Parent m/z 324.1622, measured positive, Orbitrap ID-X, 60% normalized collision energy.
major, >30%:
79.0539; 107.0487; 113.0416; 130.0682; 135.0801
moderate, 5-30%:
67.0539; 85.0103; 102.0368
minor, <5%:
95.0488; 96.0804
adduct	[M+H]+
formula	C17H25NO3S
smiles	CCOc1ccc(CC(=O)NCC2(OC)CCSCC2)cc1
